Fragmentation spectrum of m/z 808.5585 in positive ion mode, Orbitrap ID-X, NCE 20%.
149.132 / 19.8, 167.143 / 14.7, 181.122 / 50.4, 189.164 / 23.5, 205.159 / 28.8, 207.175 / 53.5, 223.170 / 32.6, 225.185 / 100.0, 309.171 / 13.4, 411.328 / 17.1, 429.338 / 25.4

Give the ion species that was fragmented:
[M+NH4]+
What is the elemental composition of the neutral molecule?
C45H74O11
Peak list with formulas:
181.122 C11H17O2+; 167.143 C11H19O+; 149.132 C11H17+
Which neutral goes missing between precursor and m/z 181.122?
C34H61NO9
Class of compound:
Phenylpropanoids and polyketides > Macrolides and analogues
Predicted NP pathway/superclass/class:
Polyketides > Macrolides > Oligomycins
Molecular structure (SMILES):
CCC1C=CC=CCC(C)C(O)C(C)(O)C(=O)C(C)C(O)C(C)C(=O)C(C)C(O)C(C)C=CC(=O)OC2C(C)C(CC1)OC1(CCC(C)C(CC(C)O)O1)C2C
Name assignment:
Oligomycin A
Genus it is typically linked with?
Streptomyces
